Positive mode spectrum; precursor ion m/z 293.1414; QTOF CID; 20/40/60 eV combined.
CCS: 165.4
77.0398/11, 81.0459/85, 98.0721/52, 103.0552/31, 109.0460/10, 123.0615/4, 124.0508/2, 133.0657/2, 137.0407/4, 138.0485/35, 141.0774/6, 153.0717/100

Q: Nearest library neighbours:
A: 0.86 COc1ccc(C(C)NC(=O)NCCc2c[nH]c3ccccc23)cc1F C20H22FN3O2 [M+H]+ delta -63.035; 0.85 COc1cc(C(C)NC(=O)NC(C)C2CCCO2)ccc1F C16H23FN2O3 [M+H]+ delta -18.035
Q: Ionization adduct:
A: [M+H]+
Q: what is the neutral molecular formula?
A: C14H17FN4O2
Q: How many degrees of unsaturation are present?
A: 8
Q: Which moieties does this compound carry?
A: methoxy, urea, benzene ring, pyrazole, aryl fluoride
Q: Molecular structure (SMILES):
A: COc1ccc(F)cc1C(C)NC(=O)NCc1cc[nH]n1
